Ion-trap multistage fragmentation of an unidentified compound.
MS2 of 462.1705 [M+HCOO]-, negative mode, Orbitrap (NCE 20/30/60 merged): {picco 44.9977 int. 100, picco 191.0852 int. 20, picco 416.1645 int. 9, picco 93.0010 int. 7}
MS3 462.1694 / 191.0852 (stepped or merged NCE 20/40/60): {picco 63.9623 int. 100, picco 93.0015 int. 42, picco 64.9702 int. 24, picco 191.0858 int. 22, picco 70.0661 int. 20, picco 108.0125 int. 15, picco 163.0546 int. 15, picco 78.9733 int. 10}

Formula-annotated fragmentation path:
C22H28N3O6S-, minus C15H13NO4 gives C7H15N2O2S-
Give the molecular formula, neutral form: C21H27N3O4S
Structure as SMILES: c1(CNC(=O)NC2CCN(S(=O)(=O)CC)CC2)cccc(Oc2ccccc2)c1
